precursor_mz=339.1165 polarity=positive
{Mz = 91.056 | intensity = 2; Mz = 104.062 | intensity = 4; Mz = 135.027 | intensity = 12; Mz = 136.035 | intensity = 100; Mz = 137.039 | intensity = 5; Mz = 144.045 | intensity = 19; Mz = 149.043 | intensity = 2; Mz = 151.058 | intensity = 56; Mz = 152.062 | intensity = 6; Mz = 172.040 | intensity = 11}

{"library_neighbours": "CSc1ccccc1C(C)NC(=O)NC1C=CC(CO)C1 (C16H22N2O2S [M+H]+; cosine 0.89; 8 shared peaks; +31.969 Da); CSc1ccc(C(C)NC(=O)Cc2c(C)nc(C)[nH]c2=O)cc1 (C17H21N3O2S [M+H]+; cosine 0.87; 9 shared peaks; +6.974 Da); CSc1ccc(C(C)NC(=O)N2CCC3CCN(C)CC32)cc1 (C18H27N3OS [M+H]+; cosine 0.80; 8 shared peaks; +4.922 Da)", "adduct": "[M+H]+", "formula": "C19H18N2O2S", "groups": "amide, thioether, benzene ring, pyridine", "smiles": "CSc1ccccc1C(C)NC(=O)c1cc2ccccc2c(=O)[nH]1", "instrument": "Bruker timsTOF Pro 2", "collision_energy": "40 eV", "ccs": "275.0"}
